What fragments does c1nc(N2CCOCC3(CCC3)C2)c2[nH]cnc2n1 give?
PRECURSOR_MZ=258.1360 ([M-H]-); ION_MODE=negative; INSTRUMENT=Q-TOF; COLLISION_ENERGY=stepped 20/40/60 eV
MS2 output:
high, 30-100%: 258.1368 [C13H16N5O-] | mid, 5-30%: 117.0205 [C5HN4-]	133.0411	134.0471 [C5H4N5-]	144.0318 [C6H2N5-]	146.0470 [C6H4N5-]	158.0476 [C7H4N5-]	160.0632 [C7H6N5-]	230.1050 [C11H12N5O-] | low, 0-5%: 92.0255	118.0284	200.0939 [C10H10N5-]
Ion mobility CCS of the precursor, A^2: 160.0
